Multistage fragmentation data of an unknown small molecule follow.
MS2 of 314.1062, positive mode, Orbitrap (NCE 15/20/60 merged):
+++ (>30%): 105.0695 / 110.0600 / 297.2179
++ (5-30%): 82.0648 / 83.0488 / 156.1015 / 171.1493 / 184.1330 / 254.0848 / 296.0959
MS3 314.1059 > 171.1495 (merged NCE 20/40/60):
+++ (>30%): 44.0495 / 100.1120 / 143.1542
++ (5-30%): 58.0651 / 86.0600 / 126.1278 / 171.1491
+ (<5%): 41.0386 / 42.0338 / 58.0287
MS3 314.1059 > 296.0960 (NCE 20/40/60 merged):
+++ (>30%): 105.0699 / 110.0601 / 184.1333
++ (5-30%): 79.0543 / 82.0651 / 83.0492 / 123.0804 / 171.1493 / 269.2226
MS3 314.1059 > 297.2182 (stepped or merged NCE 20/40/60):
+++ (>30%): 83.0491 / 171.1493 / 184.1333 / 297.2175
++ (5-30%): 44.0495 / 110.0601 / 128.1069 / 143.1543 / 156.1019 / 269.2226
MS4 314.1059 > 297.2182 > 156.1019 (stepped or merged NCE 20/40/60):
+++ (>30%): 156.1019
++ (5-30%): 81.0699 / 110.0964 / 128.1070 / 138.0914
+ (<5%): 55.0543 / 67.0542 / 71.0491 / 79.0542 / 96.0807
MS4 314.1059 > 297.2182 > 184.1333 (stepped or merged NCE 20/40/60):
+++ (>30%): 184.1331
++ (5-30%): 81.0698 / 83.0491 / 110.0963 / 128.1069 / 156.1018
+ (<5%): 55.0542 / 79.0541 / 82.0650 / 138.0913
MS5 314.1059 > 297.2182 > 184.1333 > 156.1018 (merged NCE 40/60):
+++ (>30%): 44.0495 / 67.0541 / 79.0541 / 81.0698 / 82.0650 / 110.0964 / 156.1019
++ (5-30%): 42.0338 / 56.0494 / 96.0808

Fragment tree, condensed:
C14H20NO5S+ -(H2O)-> C14H18NO4S+
1. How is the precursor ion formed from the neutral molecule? [M+H]+
2. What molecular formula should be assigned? C14H19NO5S
3. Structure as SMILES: c1(S(=O)(=O)N2CCOC(CC(=O)O)C2)ccc(C)c(C)c1
